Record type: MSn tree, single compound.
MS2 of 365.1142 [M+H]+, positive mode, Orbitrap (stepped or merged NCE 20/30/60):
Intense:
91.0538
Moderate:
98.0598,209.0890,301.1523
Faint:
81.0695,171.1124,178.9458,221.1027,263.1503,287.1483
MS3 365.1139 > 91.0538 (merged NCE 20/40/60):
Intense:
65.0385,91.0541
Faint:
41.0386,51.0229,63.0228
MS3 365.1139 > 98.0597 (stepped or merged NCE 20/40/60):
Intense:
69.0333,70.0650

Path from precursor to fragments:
C15H20F3N2O3S+ -(C8H13F3N2O3S)-> C7H7+
C15H20F3N2O3S+ -(C10H12F3NO2S)-> C5H8NO+
FORMULA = C15H19F3N2O3S
SMILES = C(c1ccccc1)S(=O)(=O)N1CCN(C(=O)CCC(F)(F)F)CC1
